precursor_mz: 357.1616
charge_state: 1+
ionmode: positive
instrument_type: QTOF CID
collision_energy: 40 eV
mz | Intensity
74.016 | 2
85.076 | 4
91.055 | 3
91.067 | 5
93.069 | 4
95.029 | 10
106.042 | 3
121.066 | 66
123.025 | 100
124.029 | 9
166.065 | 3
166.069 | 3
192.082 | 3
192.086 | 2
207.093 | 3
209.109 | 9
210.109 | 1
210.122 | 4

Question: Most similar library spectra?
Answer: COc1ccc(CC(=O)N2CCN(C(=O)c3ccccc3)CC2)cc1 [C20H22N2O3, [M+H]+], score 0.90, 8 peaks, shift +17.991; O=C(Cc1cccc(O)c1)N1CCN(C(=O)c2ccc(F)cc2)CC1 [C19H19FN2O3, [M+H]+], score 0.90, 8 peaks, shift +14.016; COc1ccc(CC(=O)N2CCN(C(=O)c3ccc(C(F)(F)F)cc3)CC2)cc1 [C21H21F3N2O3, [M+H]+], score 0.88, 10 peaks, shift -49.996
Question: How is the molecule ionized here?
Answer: [M+H]+
Question: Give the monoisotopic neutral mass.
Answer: 356.1536
Question: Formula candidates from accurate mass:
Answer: C20H21FN2O3 (+2.0 ppm), C16H30Cl2O4 (+6.2 ppm), C15H24N4O4S (+7.0 ppm), C18H21ClN6 (+7.6 ppm); 69 CHNOPSFCl formulas within 10 ppm
Question: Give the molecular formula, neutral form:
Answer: C20H21FN2O3
Question: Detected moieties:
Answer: amide, methoxy, benzene ring, piperazine, aryl fluoride
Question: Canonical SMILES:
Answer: COc1cccc(CC(=O)N2CCN(C(=O)c3cccc(F)c3)CC2)c1
